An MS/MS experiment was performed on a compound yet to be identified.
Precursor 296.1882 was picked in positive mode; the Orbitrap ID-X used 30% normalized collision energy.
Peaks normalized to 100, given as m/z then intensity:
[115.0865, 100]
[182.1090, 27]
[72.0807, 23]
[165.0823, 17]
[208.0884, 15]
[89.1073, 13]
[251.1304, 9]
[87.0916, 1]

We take [M+H]+, so the intact neutral weighs 296.1882 - 1.0073 = 295.1809 Da.
5 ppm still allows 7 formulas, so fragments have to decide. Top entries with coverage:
C14H22FN5O +0.3 ppm, 100%
C16H26ClN3 -2.0 ppm, 30%
C13H29NO4S -2.7 ppm, 24%
C11H23F2N5O2 -3.6 ppm, 71%
C17H21N5 +4.2 ppm, 31%
The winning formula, C14H22FN5O, shows a +0.3 ppm deviation and RDBE 6.
Taking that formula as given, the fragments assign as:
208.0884 C10H11FN3O+, loss of C4H12N2
182.1090 C9H13FN3+, loss of C5H10N2O
165.0823 C9H10FN2+, loss of C5H13N3O
115.0865 C5H11N2O+, loss of C9H12FN3
72.0807 C4H10N+, loss of C10H13FN4O
Result: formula C14H22FN5O, SMILES CN(C)CCNC(=O)NC1CCN(c2ncccc2F)C1
